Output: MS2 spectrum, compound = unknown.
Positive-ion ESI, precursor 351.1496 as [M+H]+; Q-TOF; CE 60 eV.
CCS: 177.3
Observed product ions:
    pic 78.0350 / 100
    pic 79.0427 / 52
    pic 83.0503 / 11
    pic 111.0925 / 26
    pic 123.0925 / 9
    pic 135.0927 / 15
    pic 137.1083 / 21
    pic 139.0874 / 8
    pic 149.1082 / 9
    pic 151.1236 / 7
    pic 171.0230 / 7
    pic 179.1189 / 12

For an [M+H]+ ion, the uncharged species has mass 351.1496 - 1.0073 = 350.1423 Da.
70 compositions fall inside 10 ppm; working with C16H22N4O3S (+3.0 ppm; RDBE 8).
Annotated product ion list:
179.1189 C10H15N2O+, loss of C6H8N2O2S
149.1082 C9H13N2+, loss of C7H10N2O3S
137.1083 C8H13N2+, loss of C8H10N2O3S
135.0927 C8H11N2+, loss of C8H12N2O3S
123.0925 C7H11N2+, loss of C9H12N2O3S
111.0925 C6H11N2+, loss of C10H12N2O3S
83.0503 C5H7O+, loss of C11H16N4O2S
79.0427 C5H5N+, loss of C11H18N3O3S
78.0350 C5H4N+, loss of C11H19N3O3S
Structural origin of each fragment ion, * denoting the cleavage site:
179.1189 *C1CCOC1c1c(C)nn(C)c1C
123.0925 *C(*)c1c(C)nn(C)c1C
111.0925 *c1c(C)nn(C)c1C
83.0503 *CC1CCOC1*
Annotation: Cc1nn(C)c(C)c1C1OCCC1CNS(=O)(=O)c1cccnc1, C16H22N4O3S
